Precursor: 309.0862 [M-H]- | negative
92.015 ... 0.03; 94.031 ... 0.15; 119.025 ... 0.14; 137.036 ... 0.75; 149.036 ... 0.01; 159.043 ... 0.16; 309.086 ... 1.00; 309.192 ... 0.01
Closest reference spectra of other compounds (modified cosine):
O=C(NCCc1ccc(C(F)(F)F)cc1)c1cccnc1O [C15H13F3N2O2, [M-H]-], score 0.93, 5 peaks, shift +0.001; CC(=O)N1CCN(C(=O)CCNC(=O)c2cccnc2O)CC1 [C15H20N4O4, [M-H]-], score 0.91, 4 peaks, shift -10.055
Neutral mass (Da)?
310.0929
Formula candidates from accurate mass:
C17H17ClF2O (-0.4 ppm), C15H13F3N2O2 (+1.8 ppm), C12H15ClN6O2 (-3.3 ppm); 60 CHNOPSFCl formulas within 10 ppm
Top-ranked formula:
C15H13F3N2O2
Assigned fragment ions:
159.043 C8H6F3-; 137.036 C6H5N2O2-; 119.025 C6H3N2O-
Q: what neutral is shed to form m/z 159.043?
C7H6N2O2
Assigned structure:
O=C(NCCc1ccccc1C(F)(F)F)c1cccnc1O
Which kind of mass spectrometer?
Bruker timsTOF Pro 2
Which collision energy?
20/40/60 eV combined
CCS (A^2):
165.8
